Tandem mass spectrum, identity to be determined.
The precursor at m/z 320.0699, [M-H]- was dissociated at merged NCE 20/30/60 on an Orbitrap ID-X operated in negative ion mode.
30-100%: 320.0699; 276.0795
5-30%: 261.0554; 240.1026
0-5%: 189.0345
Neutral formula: C16H16ClNO4
SMILES: CCOC(=O)c1cc(-c2cc(Cl)ccc2C(=O)O)n(C)c1C
Proper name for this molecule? 4-Chloro-2-(4-(ethoxycarbonyl)-1,5-dimethyl-1H-pyrrol-2-yl)benzoic acid
